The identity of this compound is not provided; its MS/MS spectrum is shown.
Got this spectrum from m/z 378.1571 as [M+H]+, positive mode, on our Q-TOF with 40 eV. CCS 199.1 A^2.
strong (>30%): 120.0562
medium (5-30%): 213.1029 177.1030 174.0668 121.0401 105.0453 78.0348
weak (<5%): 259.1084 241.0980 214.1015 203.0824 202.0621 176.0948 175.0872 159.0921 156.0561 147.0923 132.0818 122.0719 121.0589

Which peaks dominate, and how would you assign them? 213.1029 C13H13N2O+, 177.1030 C10H13N2O+, 174.0668 C9H8N3O+, 120.0562 C6H6N3+, 78.0348 C5H4N+. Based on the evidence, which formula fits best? C20H19N5O3. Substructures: amide, lactam, benzene ring, pyridine. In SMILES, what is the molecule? N1C(=O)CCCc2cc(NC(=O)CCc3nc(-c4ccccn4)no3)ccc21. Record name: N-(2-oxo-2,3,4,5-tetrahydro-1H-1-benzazepin-7-yl)-3-[3-(pyridin-2-yl)-1,2,4-oxadiazol-5-yl]propanamide.
